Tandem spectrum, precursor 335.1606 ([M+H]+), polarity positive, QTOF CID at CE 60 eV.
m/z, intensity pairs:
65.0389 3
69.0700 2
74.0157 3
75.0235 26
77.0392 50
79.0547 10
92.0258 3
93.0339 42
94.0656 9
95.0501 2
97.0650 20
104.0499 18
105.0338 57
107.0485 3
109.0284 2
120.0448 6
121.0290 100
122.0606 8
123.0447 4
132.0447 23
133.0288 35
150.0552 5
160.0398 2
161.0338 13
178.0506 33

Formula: C17H22N2O5
Smiles: NC(=O)COc1cccc(C(=O)N2CCOC3(CCCOC3)C2)c1
